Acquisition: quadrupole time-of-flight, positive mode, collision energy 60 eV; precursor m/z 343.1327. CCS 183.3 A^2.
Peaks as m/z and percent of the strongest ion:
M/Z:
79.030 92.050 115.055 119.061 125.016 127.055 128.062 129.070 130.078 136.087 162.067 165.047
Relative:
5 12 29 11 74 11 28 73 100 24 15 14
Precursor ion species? [M+H]+. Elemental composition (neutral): C18H19ClN4O. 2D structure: O=C(Nc1ccc(C2CC2)nn1)N1CCCC1c1ccc(Cl)cc1.
